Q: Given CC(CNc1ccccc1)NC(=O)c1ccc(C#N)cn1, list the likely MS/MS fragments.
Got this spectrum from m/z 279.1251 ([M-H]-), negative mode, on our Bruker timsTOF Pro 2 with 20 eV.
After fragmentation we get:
279.125 | 100; 146.072 | 45; 103.030 | 27; 175.086 | 27; 92.051 | 6; 174.070 | 3
